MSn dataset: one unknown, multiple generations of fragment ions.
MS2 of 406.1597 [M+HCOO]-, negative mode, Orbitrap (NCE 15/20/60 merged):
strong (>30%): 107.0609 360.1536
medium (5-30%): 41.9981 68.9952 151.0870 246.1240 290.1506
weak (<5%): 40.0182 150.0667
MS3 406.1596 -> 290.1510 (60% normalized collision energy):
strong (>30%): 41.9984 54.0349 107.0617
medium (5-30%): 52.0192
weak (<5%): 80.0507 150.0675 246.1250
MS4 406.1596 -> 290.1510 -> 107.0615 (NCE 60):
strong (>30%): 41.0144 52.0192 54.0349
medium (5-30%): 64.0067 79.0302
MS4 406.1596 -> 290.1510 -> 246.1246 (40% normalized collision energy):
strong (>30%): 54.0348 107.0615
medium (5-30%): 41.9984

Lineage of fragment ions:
C17H23F3N3O5- -(C2H3F3O2)-> C15H20N3O3- -(C9H13NO3)-> C6H7N2-
C17H23F3N3O5- -(C2H3F3O2)-> C15H20N3O3- -(C2H4O)-> C13H16N3O2-
So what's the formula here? C16H22F3N3O3
Write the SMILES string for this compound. CC1Cc2c(C(=O)NC3CCC(O)(C(F)(F)F)CC3)n[nH]c2C(C)O1
